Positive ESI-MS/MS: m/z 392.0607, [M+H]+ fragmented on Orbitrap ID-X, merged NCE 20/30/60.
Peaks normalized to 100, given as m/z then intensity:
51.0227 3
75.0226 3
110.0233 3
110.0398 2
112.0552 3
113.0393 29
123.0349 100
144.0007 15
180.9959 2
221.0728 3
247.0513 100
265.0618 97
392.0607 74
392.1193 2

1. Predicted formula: C18H12ClF2N3O3
2. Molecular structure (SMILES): COc1cc(=O)n(-c2ccc(F)cc2)nc1C(=O)Nc1ccc(F)c(Cl)c1
